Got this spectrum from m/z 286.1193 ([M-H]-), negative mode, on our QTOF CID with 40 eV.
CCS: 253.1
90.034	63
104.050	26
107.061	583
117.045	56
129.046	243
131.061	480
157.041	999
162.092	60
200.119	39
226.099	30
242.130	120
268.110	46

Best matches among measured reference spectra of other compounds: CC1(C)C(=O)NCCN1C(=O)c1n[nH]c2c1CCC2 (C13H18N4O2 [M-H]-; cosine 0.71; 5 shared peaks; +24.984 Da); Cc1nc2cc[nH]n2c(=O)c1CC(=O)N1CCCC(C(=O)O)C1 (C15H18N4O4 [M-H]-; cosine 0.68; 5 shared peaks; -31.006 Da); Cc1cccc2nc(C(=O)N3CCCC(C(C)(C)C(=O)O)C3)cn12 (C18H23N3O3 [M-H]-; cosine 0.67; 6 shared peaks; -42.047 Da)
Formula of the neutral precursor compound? C15H17N3O3
Any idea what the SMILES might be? Cc1cccc2nc(C(=O)N3CCCCC3C(=O)O)cn12
